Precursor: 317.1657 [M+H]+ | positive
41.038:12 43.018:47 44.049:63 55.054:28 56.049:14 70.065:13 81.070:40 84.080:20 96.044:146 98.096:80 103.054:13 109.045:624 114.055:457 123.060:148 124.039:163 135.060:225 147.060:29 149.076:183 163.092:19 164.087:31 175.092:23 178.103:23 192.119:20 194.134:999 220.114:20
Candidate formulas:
C18H21FN2O2 (-0.9 ppm), C11H21FN8S (-3.1 ppm), C15H22F2N2O3 (-4.5 ppm); 18 CHNOPSFCl formulas within 5 ppm
Candidate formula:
C18H21FN2O2
Do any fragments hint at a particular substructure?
109.045 = fluorobenzyl
SMILES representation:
C1(c2ccc(F)cc2)CCCN(C(=O)Cc2cc(C)on2)CC1
Instrument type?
Orbitrap ID-X
Which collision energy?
NCE 45
